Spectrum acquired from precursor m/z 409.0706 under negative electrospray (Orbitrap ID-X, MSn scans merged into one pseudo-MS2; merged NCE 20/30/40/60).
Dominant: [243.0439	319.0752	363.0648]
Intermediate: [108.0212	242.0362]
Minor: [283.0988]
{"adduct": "[M+HCOO]-", "candidate_formulas": "C10H14F5N4O3P (+0.1 ppm), C12H20F3O5PS (+0.8 ppm), C19H13ClN4O2 (-0.8 ppm), C10H17N6O5PS (+1.4 ppm), C12H18ClFN6S2 (+4.7 ppm); 71 CHNOPSFCl formulas within 5 ppm", "formula": "C19H13ClN4O2", "fragments": "363.0648 C19H12ClN4O2-, 319.0752 C18H12ClN4-, 243.0439 C12H8ClN4-", "smiles": "O=C(O)c1cccc(Nc2c(-c3cccc(Cl)c3)nc3cnccn23)c1", "name": "3-{[2-(3-chlorophenyl)imidazo[1,2-a]pyrazin-3-yl]amino}benzoic acid"}
